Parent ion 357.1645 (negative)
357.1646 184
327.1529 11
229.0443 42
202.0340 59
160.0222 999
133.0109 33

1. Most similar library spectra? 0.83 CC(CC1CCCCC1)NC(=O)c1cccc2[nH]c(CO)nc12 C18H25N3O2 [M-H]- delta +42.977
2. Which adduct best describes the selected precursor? [M-H]-
3. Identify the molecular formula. C20H26N2O2S
4. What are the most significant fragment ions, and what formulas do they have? 229.0443 C12H9N2OS-, 202.0340 C11H8NOS-, 160.0222 C9H6NS-
5. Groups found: amide; benzene ring; thiazole
6. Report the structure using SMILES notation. CCC(CC)C1CC(NC(=O)c2ccc(-c3cscn3)cc2)CCO1
7. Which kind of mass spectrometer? Bruker timsTOF Pro 2
8. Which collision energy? 40 eV
9. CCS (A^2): 198.9
